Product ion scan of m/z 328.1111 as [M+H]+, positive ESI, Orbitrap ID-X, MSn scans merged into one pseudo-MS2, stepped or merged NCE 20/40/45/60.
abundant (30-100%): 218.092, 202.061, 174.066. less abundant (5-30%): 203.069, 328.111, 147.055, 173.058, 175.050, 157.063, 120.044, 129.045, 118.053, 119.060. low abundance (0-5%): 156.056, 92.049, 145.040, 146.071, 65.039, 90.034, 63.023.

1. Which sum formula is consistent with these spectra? C17H17N3O2S
2. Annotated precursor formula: C17H18N3O2S+
3. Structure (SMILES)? COc1cc2ncnc(N3CCc4sccc4C3)c2cc1OC
